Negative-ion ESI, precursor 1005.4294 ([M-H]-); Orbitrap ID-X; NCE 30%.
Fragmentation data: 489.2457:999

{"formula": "C43H66N12O12S2", "smiles": "CCC(C)C1NC(=O)C(Cc2ccc(O)cc2)NC(=O)C(N)CSSCC(C(=O)N2CCCC2C(=O)NC(CC(C)C)C(=O)NCC(N)=O)NC(=O)C(CC(N)=O)NC(=O)C(CCC(N)=O)NC1=O", "name": "oxystin"}
